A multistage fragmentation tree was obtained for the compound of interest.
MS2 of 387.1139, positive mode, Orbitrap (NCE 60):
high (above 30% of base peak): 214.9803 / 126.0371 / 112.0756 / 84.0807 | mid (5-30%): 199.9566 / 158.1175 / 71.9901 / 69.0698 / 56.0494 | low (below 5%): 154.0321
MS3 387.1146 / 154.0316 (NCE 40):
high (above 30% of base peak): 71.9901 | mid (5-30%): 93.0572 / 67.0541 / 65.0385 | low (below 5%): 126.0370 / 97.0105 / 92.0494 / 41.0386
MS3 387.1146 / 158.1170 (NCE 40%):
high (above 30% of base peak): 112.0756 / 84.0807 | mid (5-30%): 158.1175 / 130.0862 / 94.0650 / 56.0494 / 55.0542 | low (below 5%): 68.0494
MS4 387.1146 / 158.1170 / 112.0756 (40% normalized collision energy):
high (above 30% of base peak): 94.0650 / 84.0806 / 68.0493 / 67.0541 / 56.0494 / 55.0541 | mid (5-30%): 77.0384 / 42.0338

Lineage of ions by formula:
C17H24ClN2O4S+, minus C10H16ClNO3 gives C7H8NOS+
C17H24ClN2O4S+, minus C9H8ClNO2S gives C8H16NO2+, minus C2H6O gives C6H10NO+
1. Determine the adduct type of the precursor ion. [M+H]+
2. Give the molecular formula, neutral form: C17H23ClN2O4S
3. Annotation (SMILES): CCOC(=O)C1CCN(C(=S)Nc2cc(OC)c(Cl)cc2OC)CC1
